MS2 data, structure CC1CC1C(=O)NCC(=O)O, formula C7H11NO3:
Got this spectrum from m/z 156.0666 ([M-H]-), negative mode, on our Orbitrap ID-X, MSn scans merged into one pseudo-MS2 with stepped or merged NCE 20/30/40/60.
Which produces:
156.0663 (100, C7H10NO3-), 112.0765 (47, C6H10NO-), 74.0243 (3, C2H4NO2-), 110.0609 (2, C6H8NO-)
